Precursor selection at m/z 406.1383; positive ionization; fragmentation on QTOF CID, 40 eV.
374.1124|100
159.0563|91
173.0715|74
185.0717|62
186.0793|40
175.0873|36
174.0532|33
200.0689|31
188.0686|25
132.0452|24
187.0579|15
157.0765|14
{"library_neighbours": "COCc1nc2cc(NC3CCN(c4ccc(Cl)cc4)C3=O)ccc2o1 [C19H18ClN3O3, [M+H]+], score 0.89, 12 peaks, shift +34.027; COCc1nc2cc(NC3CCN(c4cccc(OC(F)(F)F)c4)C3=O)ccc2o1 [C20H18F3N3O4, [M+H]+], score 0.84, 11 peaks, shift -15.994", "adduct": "[M+H]+", "candidate_formulas": "C20H18F3N3O3 (+2.5 ppm), C10H22F2N7O6P (-6.7 ppm), C17H28Cl2F3NS (+9.5 ppm); 150 CHNOPSFCl formulas within 10 ppm", "formula": "C20H18F3N3O3", "precursor_ion": "C20H19F3N3O3+", "neutral_losses": "CH4O (methanol) to 374.1124", "smiles": "COCc1nc2cc(NC3CCN(c4ccc(C(F)(F)F)cc4)C3=O)ccc2o1"}
